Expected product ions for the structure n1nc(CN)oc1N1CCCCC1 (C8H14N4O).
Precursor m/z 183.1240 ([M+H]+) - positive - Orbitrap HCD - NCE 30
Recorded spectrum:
183.1244 6 C8H15N4O+
166.0978 10 C8H12N3O+
154.0977 100 C7H12N3O+
112.0758 33
84.0809 2 C5H10N+
69.0700 4 C5H9+
